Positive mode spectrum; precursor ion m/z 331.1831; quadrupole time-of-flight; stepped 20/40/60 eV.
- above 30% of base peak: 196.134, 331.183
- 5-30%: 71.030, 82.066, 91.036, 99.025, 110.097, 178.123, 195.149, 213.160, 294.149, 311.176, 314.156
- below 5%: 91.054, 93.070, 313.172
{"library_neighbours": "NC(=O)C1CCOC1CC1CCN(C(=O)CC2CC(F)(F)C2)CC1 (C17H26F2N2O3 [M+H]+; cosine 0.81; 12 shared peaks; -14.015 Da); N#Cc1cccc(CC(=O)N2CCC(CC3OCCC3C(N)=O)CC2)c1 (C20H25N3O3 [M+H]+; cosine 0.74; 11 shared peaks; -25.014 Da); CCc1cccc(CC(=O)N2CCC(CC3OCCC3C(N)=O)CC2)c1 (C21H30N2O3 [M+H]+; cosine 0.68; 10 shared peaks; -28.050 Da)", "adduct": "[M+H]+", "candidate_formulas": "C16H24F2N2O3 (+1.0 ppm), C14H26F4N2S (+1.6 ppm), C11H22N8O4 (-1.7 ppm), C19H23FN2O2 (+4.4 ppm); 39 CHNOPSFCl formulas within 10 ppm", "formula": "C16H24F2N2O3", "precursor_ion": "C16H25F2N2O3+", "fragments": "314.156 C16H22F2NO3+, 311.176 C16H24FN2O3+, 294.149 C16H21FNO3+, 213.160 C11H21N2O2+, 196.134 C11H18NO2+", "name": "(2R,3R)-2-{[1-(3,3-difluorocyclobutanecarbonyl)piperidin-4-yl]methyl}oxolane-3-carboxamide", "smiles": "C1CN(C(=O)C2CC(F)(F)C2)CCC1CC1OCCC1C(N)=O"}
